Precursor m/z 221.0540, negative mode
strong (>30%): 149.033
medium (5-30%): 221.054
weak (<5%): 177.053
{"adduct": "[M-H]-", "neutral_mass": "222.0616", "formula": "C8H9F3N2O2", "rdbe": "4", "groups": "carboxylic acid; pyrazole; trifluoromethyl", "smiles": "Cc1cc(C(F)(F)F)nn1CCC(=O)O", "name": "3-[5-methyl-3-(trifluoromethyl)-1H-pyrazol-1-yl]propanoic acid", "instrument": "Orbitrap ID-X", "collision_energy": "15% (normalized)"}
